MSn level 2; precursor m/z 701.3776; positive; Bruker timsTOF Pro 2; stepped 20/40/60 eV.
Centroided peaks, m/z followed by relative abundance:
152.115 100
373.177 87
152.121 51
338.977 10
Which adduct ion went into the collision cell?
[2M+H]+
Give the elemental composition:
C19H22N6O
Annotation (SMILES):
O=C(Nc1ccn(Cc2ccccc2)n1)N1CCCC(c2ncc[nH]2)C1
